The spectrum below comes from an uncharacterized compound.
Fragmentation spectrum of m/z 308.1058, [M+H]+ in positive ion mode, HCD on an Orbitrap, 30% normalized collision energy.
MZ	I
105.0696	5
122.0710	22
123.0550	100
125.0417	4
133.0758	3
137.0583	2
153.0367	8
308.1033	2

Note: [M+H]+ assumed; M = 308.1058 - 1.0073 = 307.0985 Da.
My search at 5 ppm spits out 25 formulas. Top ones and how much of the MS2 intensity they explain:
C9H18ClN7OS +1.0 ppm, 100%
C8H18N7O2PS +1.6 ppm, 100%
C14H17N3O3S -1.8 ppm, 100%
C11H15F2N3O5 +1.8 ppm, 92%
C12H11F2N7O -2.6 ppm, 92%
Coverage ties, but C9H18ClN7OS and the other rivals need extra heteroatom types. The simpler C14H17N3O3S is right (-1.8 ppm; RDBE 8).
Product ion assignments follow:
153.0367 C8H9OS+, loss of C6H9N3O2
125.0417 C7H9S+, loss of C7H9N3O3
123.0550 C6H7N2O+, loss of C8H11NO2S
122.0710 C6H8N3+, loss of C8H10O3S
105.0696 C8H9+, loss of C6H9N3O3S
Fragmentation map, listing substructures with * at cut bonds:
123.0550 *CCn1ncccc1=O
105.0696 *c1cc(C)ccc1C
Formula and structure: C14H17N3O3S; Cc1ccc(C)c(S(=O)(=O)NCCn2ncccc2=O)c1
